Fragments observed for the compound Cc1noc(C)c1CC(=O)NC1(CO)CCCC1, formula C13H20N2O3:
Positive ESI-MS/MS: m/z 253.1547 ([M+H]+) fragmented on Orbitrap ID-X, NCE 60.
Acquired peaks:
strong (>30%): 68.0492 [C4H6N+] 110.0598 [C6H8NO+] 81.0696 [C6H9+]
medium (5-30%): 79.0539 [C6H7+] 85.0757 43.0177 [C2H3O+] 98.0961 [C6H12N+] 70.0648 [C4H8N+] 53.0384 [C4H5+] 69.0332 [C4H5O+]
weak (<5%): 42.0337 [C2H4N+] 56.0492 [C3H6N+] 96.0441 [C5H6NO+] 44.0130 [CH2NO+] 71.0488 [C4H7O+] 155.0813 [C7H11N2O2+]
